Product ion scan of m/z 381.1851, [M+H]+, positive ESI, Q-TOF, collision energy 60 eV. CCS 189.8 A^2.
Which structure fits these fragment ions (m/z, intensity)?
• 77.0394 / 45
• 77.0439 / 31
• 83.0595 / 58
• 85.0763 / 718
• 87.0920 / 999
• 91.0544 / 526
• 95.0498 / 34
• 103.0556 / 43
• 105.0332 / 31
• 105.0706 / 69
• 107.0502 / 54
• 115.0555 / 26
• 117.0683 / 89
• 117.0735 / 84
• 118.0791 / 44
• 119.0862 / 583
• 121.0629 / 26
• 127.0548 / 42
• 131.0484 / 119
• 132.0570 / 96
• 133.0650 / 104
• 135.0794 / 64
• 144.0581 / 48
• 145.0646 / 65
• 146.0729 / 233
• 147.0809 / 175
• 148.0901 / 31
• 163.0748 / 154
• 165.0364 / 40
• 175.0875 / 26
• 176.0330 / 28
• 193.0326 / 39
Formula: C19H28N2O4S
Smiles: CC1(C)Cc2cccc(S(=O)(=O)N3CCN(C(=O)C(C)(C)C)CC3)c2O1
